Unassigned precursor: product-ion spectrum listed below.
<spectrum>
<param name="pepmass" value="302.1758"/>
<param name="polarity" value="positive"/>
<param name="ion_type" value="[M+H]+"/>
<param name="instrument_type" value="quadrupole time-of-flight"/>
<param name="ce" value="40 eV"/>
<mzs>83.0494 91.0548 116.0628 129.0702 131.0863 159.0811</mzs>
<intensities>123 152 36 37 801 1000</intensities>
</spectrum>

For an [M+H]+ ion, the uncharged species has mass 302.1758 - 1.0073 = 301.1685 Da.
Filtering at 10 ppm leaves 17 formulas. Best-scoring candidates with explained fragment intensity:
C11H23N7OS +0.1 ppm, 52%
C9H25FN5O3P +2.1 ppm, 86%
C18H23NO3 +2.4 ppm, 100%
C8H21F2N7O3 +3.8 ppm, 86%
C16H20FN5 -5.8 ppm, 94%
Result: C18H23NO3 explains the most MS/MS signal at +2.4 ppm, RDBE 8.
Going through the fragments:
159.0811 C11H11O+, loss of C7H13NO2
131.0863 C10H11+, loss of C8H13NO3
129.0702 C10H9+, loss of C8H15NO3
116.0628 C9H8+, loss of C9H16NO3
91.0548 C7H7+, loss of C11H17NO3; benzyl/tropylium
83.0494 C5H7O+, loss of C13H17NO2
Fragmentation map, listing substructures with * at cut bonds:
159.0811 *C(=O)c1cccc2c1CCCC2
131.0863 *c1cccc2c1CCCC2
129.0702 *c1cccc2c1CCCC2
83.0494 *CC1(*)CCOC1
Structure: O=C(c1cccc2c1CCCC2)N1CCOC2(CCOC2)C1 (C18H23NO3).
